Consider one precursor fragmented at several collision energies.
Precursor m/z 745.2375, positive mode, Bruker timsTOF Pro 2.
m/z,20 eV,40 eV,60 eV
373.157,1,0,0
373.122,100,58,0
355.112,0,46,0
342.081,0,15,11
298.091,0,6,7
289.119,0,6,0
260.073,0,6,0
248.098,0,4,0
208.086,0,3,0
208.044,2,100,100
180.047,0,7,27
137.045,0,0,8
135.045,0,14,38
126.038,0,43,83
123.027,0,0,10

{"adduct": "[2M+H]+", "fragments": "342.081 C18H16NO4S+; 208.044 C10H10NO2S+; 180.047 C9H10NOS+; 135.045 C8H7O2+; 126.038 C6H8NS+; 123.027 C7H7S+", "formula": "C19H20N2O4S", "smiles": "CN(Cc1ccc(C(=O)O)cc1)C(=O)C1CC(=O)N(C)C1c1cccs1"}
